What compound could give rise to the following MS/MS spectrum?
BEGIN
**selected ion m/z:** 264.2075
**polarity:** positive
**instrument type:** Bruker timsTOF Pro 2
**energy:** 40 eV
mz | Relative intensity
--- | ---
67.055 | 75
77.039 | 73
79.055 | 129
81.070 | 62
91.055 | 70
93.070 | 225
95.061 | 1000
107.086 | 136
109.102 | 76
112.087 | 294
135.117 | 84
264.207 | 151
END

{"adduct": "[M+H]+", "formula": "C15H25N3O", "smiles": "Cc1n[nH]c(C)c1NC(=O)CCCC1CCCCC1"}
